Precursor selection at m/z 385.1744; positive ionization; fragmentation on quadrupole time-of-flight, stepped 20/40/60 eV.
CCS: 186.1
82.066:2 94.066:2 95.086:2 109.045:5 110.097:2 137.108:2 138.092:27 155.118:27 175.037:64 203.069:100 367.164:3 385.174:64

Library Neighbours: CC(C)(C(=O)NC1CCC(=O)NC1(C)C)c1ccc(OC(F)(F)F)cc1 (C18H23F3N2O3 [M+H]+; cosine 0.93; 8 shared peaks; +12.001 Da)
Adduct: [M+H]+
Candidate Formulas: C19H23F3N2O3 (+2.7 ppm), C17H20F4N6 (-3.7 ppm), C23H26FO2P (+4.4 ppm); 91 CHNOPSFCl formulas within 10 ppm
Formula: C19H23F3N2O3
Groups: amide, lactam, benzene ring, trifluoromethyl
Smiles: CC(C)(C(=O)NC1CCC(=O)NC12CCC2)c1ccc(OC(F)(F)F)cc1
